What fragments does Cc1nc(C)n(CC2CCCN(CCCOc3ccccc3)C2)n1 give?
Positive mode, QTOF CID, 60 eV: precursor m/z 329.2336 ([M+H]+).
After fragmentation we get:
MZ|intensity|ion
110.0966|1.00|C7H12N+
77.0388|0.59|C6H5+
136.0875|0.51|C7H10N3+
96.0809|0.41|C6H10N+
107.0492|0.36|C7H7O+
82.0653|0.31|C5H8N+
79.0543|0.30|C6H7+
164.1190|0.17|C9H14N3+
138.1288|0.16|C9H16N+
112.1128|0.15|C7H14N+
150.1034|0.15|C8H12N3+
108.0813|0.13|C7H10N+
81.0702|0.12|C6H9+
94.0655|0.12|C6H8N+
98.0718|0.12|C4H8N3+
84.0810|0.10|C5H10N+
